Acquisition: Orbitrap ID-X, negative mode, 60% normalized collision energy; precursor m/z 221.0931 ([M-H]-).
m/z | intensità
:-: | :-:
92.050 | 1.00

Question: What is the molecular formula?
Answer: C11H14N2O3
Question: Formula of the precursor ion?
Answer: C11H13N2O3-
Question: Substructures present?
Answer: carboxylic acid; urea; benzene ring
Question: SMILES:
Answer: CC(C)NC(=O)Nc1ccc(C(=O)O)cc1
